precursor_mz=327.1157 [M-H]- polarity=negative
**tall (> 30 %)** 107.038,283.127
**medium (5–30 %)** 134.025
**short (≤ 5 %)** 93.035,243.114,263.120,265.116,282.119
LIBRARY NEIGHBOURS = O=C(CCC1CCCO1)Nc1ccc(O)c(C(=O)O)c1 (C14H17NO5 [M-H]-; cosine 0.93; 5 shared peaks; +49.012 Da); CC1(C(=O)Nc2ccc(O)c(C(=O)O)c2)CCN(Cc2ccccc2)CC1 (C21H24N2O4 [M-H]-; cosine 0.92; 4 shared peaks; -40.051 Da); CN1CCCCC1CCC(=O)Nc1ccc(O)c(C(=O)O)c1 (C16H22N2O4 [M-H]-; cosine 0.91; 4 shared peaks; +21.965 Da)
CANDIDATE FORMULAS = C15H18F2N2O4 (-1.5 ppm), C9H19F2N6O3P (+1.7 ppm), C10H24N4O4S2 (-2.8 ppm), C11H20N8S2 (-6.9 ppm), C13H26ClO5P (+7.1 ppm); 59 CHNOPSFCl formulas within 10 ppm
FORMULA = C15H18F2N2O4
SMILES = O=C(O)c1cc(NC(=O)C2CCN(CC(F)F)CC2)ccc1O
NAME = 5-[1-(2,2-difluoroethyl)piperidine-4-amido]-2-hydroxybenzoic acid
INSTRUMENT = Bruker timsTOF Pro 2
COLLISION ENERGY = 40 eV
CCS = 178.0
